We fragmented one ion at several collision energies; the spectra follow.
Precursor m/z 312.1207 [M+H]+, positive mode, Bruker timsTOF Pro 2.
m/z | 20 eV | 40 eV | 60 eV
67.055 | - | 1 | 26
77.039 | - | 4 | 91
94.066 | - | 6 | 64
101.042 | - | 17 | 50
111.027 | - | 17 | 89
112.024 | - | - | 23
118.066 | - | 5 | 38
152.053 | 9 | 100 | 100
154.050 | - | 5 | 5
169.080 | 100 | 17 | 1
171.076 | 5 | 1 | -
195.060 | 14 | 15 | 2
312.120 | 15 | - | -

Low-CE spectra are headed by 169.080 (C8H13N2S+); high-CE spectra are headed by 152.053 (C8H10NS+).
Formula: C14H21N3OS2
Smiles: Cc1nc(C2CCCN2C(=O)NCC2CCSC2)cs1
Name: 2-(2-methyl-1,3-thiazol-4-yl)-N-[(thiolan-3-yl)methyl]pyrrolidine-1-carboxamide
